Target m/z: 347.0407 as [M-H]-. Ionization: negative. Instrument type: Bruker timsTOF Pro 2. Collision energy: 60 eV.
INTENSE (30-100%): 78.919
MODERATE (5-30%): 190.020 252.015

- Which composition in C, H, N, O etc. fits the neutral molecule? C16H17BrN2O2
- What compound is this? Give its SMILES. CC(Cc1ccccc1Br)NC(=O)c1conc1C1CC1
